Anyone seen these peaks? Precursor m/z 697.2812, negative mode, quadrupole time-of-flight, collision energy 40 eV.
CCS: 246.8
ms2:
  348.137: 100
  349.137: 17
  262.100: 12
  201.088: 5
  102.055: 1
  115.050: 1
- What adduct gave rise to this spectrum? [2M-H]-
- Assigned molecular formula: C17H20FN3O4
- Product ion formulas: 262.100 C13H13FN3O2-; 201.088 C8H13N2O4-
- Report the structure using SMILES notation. CC(=O)NC(Cc1c[nH]c2cc(F)ccc12)C(=O)NCC(C)C(=O)O
